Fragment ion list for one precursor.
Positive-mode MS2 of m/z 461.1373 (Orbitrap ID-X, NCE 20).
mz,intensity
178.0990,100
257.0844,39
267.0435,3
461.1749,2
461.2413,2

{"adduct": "[M+H]+", "formula": "C22H24N2O7S", "name": "Apremilast", "smiles": "CCOc1cc(C(CS(C)(=O)=O)N2C(=O)c3cccc(NC(C)=O)c3C2=O)ccc1OC"}
